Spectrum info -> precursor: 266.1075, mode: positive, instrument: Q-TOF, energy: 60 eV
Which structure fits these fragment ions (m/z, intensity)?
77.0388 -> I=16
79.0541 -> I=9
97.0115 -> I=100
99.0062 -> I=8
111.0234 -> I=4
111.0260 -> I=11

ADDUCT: [M+H]+
FORMULA: C11H15N5OS
FRAGMENTS: 97.0115 C5H5S+
SMILES: n1cn(CC(=O)NC(c2cccs2)C(C)C)nn1
